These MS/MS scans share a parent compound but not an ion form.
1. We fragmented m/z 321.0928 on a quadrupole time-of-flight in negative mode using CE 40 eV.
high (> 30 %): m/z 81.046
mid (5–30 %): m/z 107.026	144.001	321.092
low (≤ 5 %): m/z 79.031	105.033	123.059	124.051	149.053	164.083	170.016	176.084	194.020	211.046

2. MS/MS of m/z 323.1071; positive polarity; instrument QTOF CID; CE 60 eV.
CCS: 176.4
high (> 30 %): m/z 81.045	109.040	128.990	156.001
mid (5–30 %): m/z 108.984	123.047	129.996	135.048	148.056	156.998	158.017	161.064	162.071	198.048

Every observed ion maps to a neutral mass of 322.1001 from 321.0928 as [M-H]-; 322.0998 from 323.1071 as [M+H]+.
Formula	C15H16ClFN4O
Fragments	from the [M+H]+ precursor, 158.017 C7H6ClFN+, 156.001 C7H4ClFN+, 128.990 C6H3ClF+, 109.040 C5H5N2O+, 81.045 C4H5N2+
Smiles	O=C(Cc1ncc[nH]1)NC1CCN(c2ccc(F)c(Cl)c2)C1
